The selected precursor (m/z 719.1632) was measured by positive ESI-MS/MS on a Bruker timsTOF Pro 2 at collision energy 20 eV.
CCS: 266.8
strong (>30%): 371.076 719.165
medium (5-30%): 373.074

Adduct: [2M+Na]+
Formula: C13H15F3N4O2S
